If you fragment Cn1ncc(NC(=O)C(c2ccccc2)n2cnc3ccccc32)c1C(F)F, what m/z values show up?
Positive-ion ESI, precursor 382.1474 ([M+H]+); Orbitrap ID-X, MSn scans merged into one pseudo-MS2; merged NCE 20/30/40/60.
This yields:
Mz = [65.038, 92.030, 92.049, 95.049, 116.049, 119.060, 128.049, 140.049, 148.056, 186.047, 187.066, 196.087, 216.093, 236.099, 264.094, 382.147];
RelativeIntensity = [21, 14, 14, 21, 9, 65, 8, 8, 11, 19, 9, 10, 93, 100, 9, 32];
annotation = ["", "", "", "", "C8H6N+", "C7H7N2+", "", "", "", "C7H6F2N3O+", "", "C12H10N3+", "C12H11FN3+", "C12H12F2N3+", "C13H12F2N3O+", "C20H18F2N5O+"]
